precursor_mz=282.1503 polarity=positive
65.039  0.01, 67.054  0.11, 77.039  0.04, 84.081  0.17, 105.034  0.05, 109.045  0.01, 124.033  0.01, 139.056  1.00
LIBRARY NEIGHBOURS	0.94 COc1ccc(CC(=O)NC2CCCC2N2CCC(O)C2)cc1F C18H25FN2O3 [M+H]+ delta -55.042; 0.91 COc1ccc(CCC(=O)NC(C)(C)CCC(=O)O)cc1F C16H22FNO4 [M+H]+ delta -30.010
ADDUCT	[M+H]+
FORMULA	C15H20FNO3
FRAGMENTS	139.056 C8H8FO+, 105.034 C7H5O+, 84.081 C5H10N+, 77.039 C6H5+, 67.054 C5H7+
SMILES	c1(F)cc(CC(=O)NC2CCC2COC)ccc1OC
INSTRUMENT	Bruker timsTOF Pro 2
COLLISION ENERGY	40 eV
CCS	164.6
